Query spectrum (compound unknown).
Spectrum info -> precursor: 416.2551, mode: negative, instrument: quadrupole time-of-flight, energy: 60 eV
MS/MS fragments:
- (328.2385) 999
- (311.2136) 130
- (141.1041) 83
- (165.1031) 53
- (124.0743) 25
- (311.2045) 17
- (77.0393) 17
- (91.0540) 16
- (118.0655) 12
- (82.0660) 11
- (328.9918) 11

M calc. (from [M+HCOO]-): 416.2551 - 44.9982 = 371.2569 Da
20 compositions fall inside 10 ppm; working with C22H33N3O2 (-1.0 ppm; RDBE 8).
Product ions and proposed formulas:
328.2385 C20H30N3O-, loss of C3H4O3
311.2136 C20H27N2O-, loss of C3H7NO3
165.1031 C9H13N2O-, loss of C14H21NO3
141.1041 C7H13N2O-, loss of C16H21NO3
Candidate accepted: CC(=O)NC1(C(=O)NCC2CCCN(Cc3ccccc3)C2)CCCCC1, C22H33N3O2.
